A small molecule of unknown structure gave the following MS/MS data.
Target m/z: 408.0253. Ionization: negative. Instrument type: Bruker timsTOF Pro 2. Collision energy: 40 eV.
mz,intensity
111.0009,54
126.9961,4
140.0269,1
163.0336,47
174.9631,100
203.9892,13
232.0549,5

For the [M-H]- case the neutral comes to 408.0253 + 1.0073 = 409.0326 Da.
formula_candidates=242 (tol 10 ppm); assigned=C17H16ClN3O3S2; error=+1.0 ppm; rdbe=11
Observed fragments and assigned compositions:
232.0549 C11H10N3OS-, loss of C6H5ClO2S
203.9892 C7H7ClNO2S-, loss of C10H8N2OS
174.9631 C6H4ClO2S-, loss of C11H11N3OS
163.0336 C8H7N2S-, loss of C9H8ClNO3S
111.0009 C6H4Cl-, loss of C11H11N3O3S2
Each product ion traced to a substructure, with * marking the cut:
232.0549 *N(C)CC(=O)Nc1nc2c(C)cccc2s1
203.9892 *N(C)S(=O)(=O)c1ccc(Cl)cc1
174.9631 *S(=O)(=O)c1ccc(Cl)cc1
163.0336 *Nc1nc2c(C)cccc2s1
Output: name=N-(4-methyl-1,3-benzothiazol-2-yl)-2-(N-methyl-4-chlorobenzenesulfonamido)acetamide; formula=C17H16ClN3O3S2; smiles=Cc1cccc2sc(NC(=O)CN(C)S(=O)(=O)c3ccc(Cl)cc3)nc12
